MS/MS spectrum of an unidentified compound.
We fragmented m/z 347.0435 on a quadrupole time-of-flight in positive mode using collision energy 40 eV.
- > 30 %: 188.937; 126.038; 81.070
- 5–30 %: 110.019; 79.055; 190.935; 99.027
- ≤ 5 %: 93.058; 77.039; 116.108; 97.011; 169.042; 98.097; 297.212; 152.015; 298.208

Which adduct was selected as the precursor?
[M+H]+
Monoisotopic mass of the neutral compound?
346.0351
What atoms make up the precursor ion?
C13H20BrN2O2S+
Which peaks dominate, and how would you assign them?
188.937 C6H6BrS+, 126.038 C6H8NS+, 110.019 C6H6S+, 99.027 C5H7S+, 93.058 C6H7N+, 81.070 C6H9+, 79.055 C6H7+, 77.039 C6H5+
The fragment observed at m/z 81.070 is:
C6H9+
Identify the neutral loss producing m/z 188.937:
C7H14N2O2
Best-fit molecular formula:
C13H19BrN2O2S
Determine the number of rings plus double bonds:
5
Annotated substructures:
alcohol, urea, thiophene, aryl bromide
Structural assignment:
O=C(NCCc1ccc(Br)s1)NC1(CCO)CCC1
